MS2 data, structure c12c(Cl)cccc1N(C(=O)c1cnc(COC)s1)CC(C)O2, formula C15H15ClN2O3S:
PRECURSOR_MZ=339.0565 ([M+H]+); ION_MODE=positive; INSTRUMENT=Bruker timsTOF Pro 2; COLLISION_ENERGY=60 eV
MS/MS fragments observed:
+++, >30% at m/z 96.999 [C4H3NS+]	146.061 [C9H8NO+]	154.006 [C7H5ClNO+]	170.061	175.008	180.022 [C9H7ClNO+]	188.018	190.007 [C10H5ClNO+]	202.034	203.002	221.012.
